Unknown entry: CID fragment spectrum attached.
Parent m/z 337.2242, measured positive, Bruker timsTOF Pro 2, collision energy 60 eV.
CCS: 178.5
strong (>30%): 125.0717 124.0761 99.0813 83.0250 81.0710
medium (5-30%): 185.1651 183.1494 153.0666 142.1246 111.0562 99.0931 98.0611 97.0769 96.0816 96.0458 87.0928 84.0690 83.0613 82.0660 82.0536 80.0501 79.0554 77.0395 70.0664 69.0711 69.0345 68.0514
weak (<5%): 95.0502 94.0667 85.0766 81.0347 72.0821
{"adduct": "[M+H]+", "formula": "C17H28N4O3", "smiles": "Cc1noc(CCCC(=O)N2CCN(CC3CCOCC3)CC2)n1"}
